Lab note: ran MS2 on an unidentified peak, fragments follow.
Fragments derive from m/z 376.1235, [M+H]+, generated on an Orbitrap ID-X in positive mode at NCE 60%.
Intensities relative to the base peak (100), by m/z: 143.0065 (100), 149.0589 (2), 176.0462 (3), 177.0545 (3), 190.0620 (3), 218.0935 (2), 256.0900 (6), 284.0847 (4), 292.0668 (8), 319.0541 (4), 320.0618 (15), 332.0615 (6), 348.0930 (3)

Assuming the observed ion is [M+H]+, M is 376.1235 - 1.0073 = 375.1162 Da.
Candidates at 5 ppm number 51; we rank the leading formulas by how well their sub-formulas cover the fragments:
C19H19ClFN3O2 +3.3 ppm, 100%
C18H19FN3O3P +3.8 ppm, 98%
C12H19ClFN9S +1.5 ppm, 94%
C10H21ClF2N7O2P +3.0 ppm, 94%
No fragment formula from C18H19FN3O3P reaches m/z 319.0541, yet C19H19ClFN3O2 explains it as C15H11ClFN3O2+.
On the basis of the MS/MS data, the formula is C19H19ClFN3O2 (+3.3 ppm; 11 rings and double bonds).
Consistent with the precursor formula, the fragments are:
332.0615 C16H12ClFN3O2+, loss of C3H8
320.0618 C15H12ClFN3O2+, loss of C4H8
319.0541 C15H11ClFN3O2+, loss of C4H9
292.0668 C14H12ClFN3O+, loss of C5H8O
143.0065 C7H5ClF+, loss of C12H15N3O2
Suggested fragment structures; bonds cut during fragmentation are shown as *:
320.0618 *Oc1cc2ncnc(NCc3c(F)cccc3Cl)c2cc1O*
319.0541 *Oc1cc2ncnc(NCc3c(F)cccc3Cl)c2cc1O*
143.0065 *Cc1c(F)cccc1Cl
It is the C19H19ClFN3O2 compound drawn as n1cnc2cc(OCC)c(OCC)cc2c1NCc1c(F)cccc1Cl.
